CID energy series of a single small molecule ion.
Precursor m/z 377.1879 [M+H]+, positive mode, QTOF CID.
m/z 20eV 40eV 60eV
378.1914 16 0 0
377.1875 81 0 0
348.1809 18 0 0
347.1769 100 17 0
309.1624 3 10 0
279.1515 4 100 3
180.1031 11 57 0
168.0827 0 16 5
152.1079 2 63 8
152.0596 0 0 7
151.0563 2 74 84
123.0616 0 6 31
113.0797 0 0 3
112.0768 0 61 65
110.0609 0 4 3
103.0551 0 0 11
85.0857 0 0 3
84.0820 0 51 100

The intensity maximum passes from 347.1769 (C19H24FN2O3+) at low energy to 84.0820 (C5H10N+) at high energy.
formula	C20H25FN2O4
smiles	O=C(NCCc1cc(F)cc2c1OCOC2)C1CCCN(C(=O)C2CC2)C1
